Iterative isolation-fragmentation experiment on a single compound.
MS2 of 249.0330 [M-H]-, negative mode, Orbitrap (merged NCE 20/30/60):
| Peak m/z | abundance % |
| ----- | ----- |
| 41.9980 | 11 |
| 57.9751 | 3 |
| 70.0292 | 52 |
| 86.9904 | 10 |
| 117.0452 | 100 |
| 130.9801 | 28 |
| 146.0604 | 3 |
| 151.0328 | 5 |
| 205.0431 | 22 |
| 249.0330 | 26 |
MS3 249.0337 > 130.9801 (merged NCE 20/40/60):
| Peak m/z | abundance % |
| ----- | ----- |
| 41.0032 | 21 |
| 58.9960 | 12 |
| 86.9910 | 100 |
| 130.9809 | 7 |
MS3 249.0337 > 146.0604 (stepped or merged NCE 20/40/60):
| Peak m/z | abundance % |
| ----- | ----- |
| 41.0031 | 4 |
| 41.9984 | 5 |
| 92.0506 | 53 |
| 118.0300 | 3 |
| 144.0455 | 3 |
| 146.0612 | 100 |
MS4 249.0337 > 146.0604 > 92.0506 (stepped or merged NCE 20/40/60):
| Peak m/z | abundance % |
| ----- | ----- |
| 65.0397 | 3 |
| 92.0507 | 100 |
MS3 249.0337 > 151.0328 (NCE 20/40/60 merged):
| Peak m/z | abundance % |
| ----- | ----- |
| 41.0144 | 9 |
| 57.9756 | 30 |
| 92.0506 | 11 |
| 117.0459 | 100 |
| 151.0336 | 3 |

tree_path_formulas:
C11H9N2O3S- -(C7H6N2)-> C4H3O3S-
C11H9N2O3S- -(C4H2O3)-> C7H7N2S-
Q: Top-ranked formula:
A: C11H10N2O3S
Q: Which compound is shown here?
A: 2-[4-oxo-2-(phenylimino)-1,3-thiazolidin-5-yl]acetic acid
Q: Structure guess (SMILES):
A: c1cccc(NC2=NC(=O)C(CC(=O)O)S2)c1
